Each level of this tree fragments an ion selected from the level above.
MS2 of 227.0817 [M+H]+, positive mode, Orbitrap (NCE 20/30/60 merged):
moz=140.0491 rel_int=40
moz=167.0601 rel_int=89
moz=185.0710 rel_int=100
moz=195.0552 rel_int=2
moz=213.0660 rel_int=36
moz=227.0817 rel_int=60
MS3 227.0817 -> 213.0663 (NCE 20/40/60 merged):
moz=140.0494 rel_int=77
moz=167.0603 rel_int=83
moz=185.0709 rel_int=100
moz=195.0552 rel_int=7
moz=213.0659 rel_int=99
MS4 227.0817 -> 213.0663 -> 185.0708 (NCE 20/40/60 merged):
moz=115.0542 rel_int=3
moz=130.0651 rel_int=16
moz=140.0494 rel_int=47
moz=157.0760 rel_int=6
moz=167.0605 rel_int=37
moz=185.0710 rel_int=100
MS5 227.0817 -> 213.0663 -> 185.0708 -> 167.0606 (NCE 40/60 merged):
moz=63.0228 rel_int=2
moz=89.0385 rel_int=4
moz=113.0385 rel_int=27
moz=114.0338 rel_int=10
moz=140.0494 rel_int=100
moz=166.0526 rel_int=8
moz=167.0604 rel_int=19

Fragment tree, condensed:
C13H11N2O2+ -(CH2)-> C12H9N2O2+ -(CO)-> C11H9N2O+ -(H2O)-> C11H7N2+
Question: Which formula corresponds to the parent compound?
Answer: C13H10N2O2
Question: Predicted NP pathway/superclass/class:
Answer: Alkaloids > Tryptophan alkaloids
Question: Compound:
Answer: Methyl 9H-pyrido(3,4-b)indole-1-carboxylate
Question: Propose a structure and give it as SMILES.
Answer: COC(=O)c1nccc2c1[nH]c1ccccc12
Question: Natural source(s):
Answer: Picrasma quassioides, Eurycoma longifolia and others
